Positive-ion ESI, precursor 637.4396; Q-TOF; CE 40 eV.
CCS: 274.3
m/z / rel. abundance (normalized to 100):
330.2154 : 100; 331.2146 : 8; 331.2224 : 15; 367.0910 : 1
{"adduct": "[2M+Na]+", "formula": "C17H29N3O2"}
